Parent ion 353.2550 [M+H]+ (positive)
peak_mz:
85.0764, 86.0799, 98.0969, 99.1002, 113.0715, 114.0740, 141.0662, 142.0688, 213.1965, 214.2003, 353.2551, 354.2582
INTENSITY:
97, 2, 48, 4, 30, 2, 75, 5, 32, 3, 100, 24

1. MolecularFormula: C18H32N4O3
2. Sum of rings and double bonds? 5
3. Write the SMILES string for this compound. CC1CN(CC2CCN(C(=O)CN3CCNCC3=O)CC2)CC(C)O1
4. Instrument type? Bruker timsTOF Pro 2
5. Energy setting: 20/40/60 eV combined
6. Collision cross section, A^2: 181.0
